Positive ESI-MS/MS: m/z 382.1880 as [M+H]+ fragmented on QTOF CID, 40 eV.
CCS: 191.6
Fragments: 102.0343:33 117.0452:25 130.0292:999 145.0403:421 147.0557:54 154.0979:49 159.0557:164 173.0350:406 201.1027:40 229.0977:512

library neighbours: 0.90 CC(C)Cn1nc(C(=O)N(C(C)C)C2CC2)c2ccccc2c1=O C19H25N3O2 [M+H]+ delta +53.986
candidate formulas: C20H23N5O3 (+1.7 ppm), C18H28N3O4P (-2.7 ppm), C14H24N9O2P (+4.4 ppm), C11H26F3N5O6 (-7.3 ppm); 60 CHNOPSFCl formulas within 10 ppm
formula: C20H23N5O3
fragments: 229.0977 C13H13N2O2+, 173.0350 C9H5N2O2+, 159.0557 C9H7N2O+, 145.0403 C8H5N2O+, 130.0292 C8H4NO+
smiles: Cc1noc(C2CCN(C(=O)c3nn(CC(C)C)c(=O)c4ccccc34)C2)n1
